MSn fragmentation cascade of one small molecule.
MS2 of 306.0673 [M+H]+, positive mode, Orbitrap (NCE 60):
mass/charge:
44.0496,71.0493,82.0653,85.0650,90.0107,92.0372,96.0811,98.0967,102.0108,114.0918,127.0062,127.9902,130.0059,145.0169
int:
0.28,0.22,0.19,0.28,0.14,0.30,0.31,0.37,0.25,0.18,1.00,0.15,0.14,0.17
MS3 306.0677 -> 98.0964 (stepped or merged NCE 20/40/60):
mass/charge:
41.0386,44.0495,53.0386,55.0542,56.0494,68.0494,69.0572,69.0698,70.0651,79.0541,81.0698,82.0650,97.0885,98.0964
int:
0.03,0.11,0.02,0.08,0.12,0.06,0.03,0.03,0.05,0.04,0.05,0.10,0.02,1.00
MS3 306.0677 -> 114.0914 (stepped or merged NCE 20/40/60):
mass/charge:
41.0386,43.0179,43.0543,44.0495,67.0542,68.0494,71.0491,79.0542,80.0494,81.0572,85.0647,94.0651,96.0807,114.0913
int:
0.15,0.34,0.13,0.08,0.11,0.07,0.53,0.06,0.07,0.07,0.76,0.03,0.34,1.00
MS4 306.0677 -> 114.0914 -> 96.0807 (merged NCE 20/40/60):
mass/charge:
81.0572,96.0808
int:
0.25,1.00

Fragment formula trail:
C11H17ClN3O3S+ -(C5H5ClN2O3S)-> C6H12N+
C11H17ClN3O3S+ -(C5H5ClN2O2S)-> C6H12NO+ -(H2O)-> C6H10N+
Question: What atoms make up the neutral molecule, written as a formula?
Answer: C11H16ClN3O3S
Question: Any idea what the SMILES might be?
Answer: Nc1ncc(Cl)cc1S(=O)(=O)N1CCCC(O)CC1
